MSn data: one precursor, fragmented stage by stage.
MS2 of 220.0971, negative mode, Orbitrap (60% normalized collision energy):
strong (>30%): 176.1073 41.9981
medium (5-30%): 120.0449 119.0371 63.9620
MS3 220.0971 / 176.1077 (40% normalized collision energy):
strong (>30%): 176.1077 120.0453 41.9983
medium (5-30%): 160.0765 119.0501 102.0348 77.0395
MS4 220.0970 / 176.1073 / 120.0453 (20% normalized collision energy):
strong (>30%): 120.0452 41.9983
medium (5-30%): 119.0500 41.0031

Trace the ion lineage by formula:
C12H14NO3-, minus CO2 gives C11H14NO-, minus C4H8 gives C7H6NO-
{"adduct": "[M-H]-", "formula": "C12H15NO3", "smiles": "CC(C)(C)NC(=O)c1ccc(C(=O)O)cc1"}
